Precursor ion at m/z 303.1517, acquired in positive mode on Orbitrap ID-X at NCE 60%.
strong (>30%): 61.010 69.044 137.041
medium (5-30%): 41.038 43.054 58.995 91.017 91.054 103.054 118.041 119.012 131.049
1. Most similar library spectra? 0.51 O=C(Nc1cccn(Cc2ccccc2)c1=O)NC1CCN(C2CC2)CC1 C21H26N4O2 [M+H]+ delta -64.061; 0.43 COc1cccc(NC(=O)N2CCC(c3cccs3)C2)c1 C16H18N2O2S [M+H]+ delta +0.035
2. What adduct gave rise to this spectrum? [M+H]+
3. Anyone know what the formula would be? C17H22N2OS
4. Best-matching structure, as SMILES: CCCCCOc1ccccc1C(=CSC)n1ccnc1
5. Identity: Neticonazole
